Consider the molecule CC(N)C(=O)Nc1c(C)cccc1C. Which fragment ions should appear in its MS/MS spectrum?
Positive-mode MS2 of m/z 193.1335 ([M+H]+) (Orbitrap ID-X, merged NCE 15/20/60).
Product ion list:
44.049 100
105.069 6
107.073 4
122.096 22
193.133 12
